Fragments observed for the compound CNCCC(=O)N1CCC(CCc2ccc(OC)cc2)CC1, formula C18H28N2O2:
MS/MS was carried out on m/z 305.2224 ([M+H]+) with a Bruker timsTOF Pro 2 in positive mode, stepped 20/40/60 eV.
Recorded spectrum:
High: m/z 121.0651; 220.1701; 262.1807; 305.2227
Mid: m/z 147.0807; 161.0962; 274.1804
Low: m/z 77.0391; 84.0813; 91.0547; 112.1126; 135.0809; 175.1121
